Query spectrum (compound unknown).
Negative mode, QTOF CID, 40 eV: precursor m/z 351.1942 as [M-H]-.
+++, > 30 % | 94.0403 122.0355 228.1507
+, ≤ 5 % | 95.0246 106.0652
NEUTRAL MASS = 352.2012
PRECURSOR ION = C19H23N6O-
FRAGMENTS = 228.1507 C14H18N3-; 122.0355 C5H4N3O-; 106.0652 C7H8N-; 94.0403 C4H4N3-
FORMULA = C19H24N6O
RDBE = 11
GROUPS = amide, benzene ring, pyrazole
SMILES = [nH]1cnnc1CCC(=O)Nc1cc(C(C)(C)C)nn1-c1cccc(C)c1
